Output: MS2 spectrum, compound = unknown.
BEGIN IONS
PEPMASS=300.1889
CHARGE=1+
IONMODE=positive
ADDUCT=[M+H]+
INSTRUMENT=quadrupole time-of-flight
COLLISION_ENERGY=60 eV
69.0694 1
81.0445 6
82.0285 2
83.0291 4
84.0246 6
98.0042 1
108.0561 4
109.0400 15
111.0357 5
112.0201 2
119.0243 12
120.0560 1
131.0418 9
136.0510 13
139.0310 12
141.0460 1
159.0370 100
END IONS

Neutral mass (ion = [M+H]+): 300.1889 - 1.0073 = 299.1816 Da.
At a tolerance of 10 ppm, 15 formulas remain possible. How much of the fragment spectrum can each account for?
C17H27ClFN +0.1 ppm, 11%
C10H21N9O2 -0.7 ppm, 17%
C15H23F2N3O +2.4 ppm, 88%
C18H22FN3 +6.2 ppm, 11%
m/z 111.0357 is explained by C15H23F2N3O as C5H4FN2+; no subformula of C10H21N9O2 matches it.
The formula C15H23F2N3O best accounts for the observed fragments, at +2.4 ppm and RDBE 5.
Formulas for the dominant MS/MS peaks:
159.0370 C6H5F2N2O+, loss of C9H19N
139.0310 C6H4FN2O+, loss of C9H20FN
136.0510 C6H6N3O+, loss of C9H18F2
131.0418 C5H5F2N2+, loss of C10H19NO
119.0243 C6H3N2O+, loss of C9H21F2N
111.0357 C5H4FN2+, loss of C10H20FNO
109.0400 C5H5N2O+, loss of C10H19F2N
108.0561 C5H6N3+, loss of C10H18F2O
81.0445 C4H5N2+, loss of C11H19F2NO
Likely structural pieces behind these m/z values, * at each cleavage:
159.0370 *C(=O)c1cnn(C)c1C(F)F
131.0418 *c1cnn(C)c1C(F)F
109.0400 *C(=O)c1cnn(C)c1*
81.0445 *c1cnn(C)c1*
Assigned: 1-[5-(difluoromethyl)-1-methyl-1H-pyrazole-4-carbonyl]-2,2,5,5-tetramethylpiperidine / C15H23F2N3O / Cn1ncc(C(=O)N2CC(C)(C)CCC2(C)C)c1C(F)F
